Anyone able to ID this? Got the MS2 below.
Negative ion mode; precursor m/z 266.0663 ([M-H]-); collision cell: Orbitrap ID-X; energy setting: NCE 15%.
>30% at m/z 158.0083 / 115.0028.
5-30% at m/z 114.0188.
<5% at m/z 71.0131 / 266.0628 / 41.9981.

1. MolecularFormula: C12H13NO6
2. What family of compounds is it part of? Organic acids and derivatives > Carboxylic acids and derivatives > Amino acids, peptides, and analogues
3. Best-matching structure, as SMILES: c1(COC(=O)NC(CC(=O)O)C(=O)O)ccccc1
